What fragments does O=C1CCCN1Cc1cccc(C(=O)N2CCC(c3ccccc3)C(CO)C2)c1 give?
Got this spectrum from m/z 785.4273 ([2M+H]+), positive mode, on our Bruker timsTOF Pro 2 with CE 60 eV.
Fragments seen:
strong (>30%): 202.087 393.218
medium (5-30%): 174.129 220.098 375.207
weak (<5%): 119.050 308.164
